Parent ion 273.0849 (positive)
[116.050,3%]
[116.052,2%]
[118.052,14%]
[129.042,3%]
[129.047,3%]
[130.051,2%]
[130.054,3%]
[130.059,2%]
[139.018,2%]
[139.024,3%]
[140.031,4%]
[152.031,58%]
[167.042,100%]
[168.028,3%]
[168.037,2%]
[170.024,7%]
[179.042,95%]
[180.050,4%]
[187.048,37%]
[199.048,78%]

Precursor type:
[M+H]+
Which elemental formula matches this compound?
C12H11F3N2O2
Candidate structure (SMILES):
CCOCC(=O)Nc1ccc(C#N)c(C(F)(F)F)c1
Instrument:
Bruker timsTOF Pro 2
CE:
40 eV
CCS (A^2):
163.1
